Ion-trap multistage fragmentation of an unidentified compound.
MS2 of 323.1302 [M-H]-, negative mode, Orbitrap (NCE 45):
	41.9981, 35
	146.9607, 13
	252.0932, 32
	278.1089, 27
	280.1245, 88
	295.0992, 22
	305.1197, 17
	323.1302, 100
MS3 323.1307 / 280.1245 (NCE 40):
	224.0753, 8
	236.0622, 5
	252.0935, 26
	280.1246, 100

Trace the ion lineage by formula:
C18H16FN4O-, minus CHNO gives C17H15FN3-
Question: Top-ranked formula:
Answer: C18H17FN4O
Question: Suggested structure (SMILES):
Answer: NC(=O)c1cccc2[nH]c(-c3ccc(C4CCCN4)cc3F)nc12
